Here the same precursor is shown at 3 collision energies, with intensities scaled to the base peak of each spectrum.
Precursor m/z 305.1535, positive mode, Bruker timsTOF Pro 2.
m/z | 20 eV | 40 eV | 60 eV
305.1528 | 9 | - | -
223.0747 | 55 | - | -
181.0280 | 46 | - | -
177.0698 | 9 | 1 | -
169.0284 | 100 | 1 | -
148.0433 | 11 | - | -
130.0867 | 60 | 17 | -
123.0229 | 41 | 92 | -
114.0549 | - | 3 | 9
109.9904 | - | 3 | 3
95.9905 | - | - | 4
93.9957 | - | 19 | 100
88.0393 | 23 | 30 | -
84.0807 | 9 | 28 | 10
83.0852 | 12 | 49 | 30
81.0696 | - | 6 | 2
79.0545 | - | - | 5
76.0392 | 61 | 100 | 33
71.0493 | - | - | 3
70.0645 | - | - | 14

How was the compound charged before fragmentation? [M+H]+. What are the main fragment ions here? 223.0747 C7H15N2O4S+, 181.0280 C4H9N2O4S+, 148.0433 C5H10NO2S+, 130.0867 C6H12NO2+, 93.9957 CH4NO2S+, 88.0393 C3H6NO2+, 84.0807 C5H10N+, 83.0852 C6H11+. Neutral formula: C13H24N2O4S. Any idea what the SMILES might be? C1CCCC(N(C)S(=O)(=O)N(CC(=O)O)CC2CC2)C1.
